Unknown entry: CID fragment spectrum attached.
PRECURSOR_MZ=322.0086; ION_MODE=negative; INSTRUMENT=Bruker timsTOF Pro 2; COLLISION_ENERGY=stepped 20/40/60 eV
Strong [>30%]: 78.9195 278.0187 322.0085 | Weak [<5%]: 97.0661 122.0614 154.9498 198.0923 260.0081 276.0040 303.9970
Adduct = [M-H]-
Formula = C14H14BrNO3
Groups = carboxylic acid, amide, benzene ring, aryl bromide
Smiles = Brc1ccc(C2(NC(=O)C3CC3C(=O)O)CC2)cc1
